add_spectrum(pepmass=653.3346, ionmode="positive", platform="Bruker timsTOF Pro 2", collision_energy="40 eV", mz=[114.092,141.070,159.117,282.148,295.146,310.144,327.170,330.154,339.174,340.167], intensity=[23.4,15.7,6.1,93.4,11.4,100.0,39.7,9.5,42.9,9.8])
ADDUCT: [2M+H]+
FORMULA: C19H22N2O3
FRAGMENTS: 327.170 C19H23N2O3+; 310.144 C19H20NO3+; 282.148 C18H20NO2+; 141.070 C11H9+; 114.092 C6H12NO+
NAME: 2-(methoxymethyl)-1-[2-(naphthalen-1-yl)acetyl]pyrrolidine-2-carboxamide
SMILES: COCC1(C(N)=O)CCCN1C(=O)Cc1cccc2ccccc12
